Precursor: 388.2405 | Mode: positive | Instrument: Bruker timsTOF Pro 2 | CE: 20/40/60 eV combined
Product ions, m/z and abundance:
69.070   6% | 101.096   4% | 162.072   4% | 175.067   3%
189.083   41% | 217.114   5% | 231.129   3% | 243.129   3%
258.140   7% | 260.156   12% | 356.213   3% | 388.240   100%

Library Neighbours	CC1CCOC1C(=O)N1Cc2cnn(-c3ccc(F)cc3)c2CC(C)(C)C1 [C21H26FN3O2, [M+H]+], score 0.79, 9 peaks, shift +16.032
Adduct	[M+H]+
Formula	C22H30FN3O2
Precursor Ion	C22H31FN3O2+
Smiles	COC(CC(C)C)C(=O)N1Cc2cnn(-c3ccccc3F)c2CC(C)(C)C1
